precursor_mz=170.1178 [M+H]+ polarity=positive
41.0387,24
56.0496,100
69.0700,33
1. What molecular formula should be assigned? C9H15NO2
2. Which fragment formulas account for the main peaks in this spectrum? 69.0700 C5H9+; 56.0496 C3H6N+; 41.0387 C3H5+
3. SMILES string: O=C(O)C1CCN1C1CCCC1
4. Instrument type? Orbitrap ID-X
5. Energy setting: NCE 60%
